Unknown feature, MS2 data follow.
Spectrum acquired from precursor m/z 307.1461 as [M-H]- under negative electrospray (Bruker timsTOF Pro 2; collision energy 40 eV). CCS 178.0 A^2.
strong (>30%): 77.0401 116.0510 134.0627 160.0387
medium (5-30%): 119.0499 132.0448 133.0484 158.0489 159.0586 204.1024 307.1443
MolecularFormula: C19H20N2O2
Structure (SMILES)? O=C(CNC(=O)c1ccccc1)NC(c1ccccc1)C1CC1
